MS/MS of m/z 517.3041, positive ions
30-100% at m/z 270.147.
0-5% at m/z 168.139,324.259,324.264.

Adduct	[2M+Na]+
Formula	C15H21NO2
Smiles	O=C(Nc1ccc(C)c(C)c1)C1CCOC(C)C1
Instrument	Bruker timsTOF Pro 2
Collision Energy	stepped 20/40/60 eV
Ccs	226.3
